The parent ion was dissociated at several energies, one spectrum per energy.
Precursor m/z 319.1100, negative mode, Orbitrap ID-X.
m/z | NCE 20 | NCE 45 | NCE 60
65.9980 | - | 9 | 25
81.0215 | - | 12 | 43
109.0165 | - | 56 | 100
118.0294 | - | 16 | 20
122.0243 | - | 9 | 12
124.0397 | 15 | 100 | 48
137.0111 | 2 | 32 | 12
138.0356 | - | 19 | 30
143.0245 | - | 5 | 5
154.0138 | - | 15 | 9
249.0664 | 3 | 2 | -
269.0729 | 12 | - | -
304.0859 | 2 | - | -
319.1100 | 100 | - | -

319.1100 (C16H16FN2O4-) dominates at low energy and 109.0165 (C5H3NO2-) at high energy.
Question: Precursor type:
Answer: [M-H]-
Question: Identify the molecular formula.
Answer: C16H17FN2O4
Question: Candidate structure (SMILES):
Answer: COc1ccc(C(C)NC(=O)c2c[nH]c(=O)cc2OC)cc1F
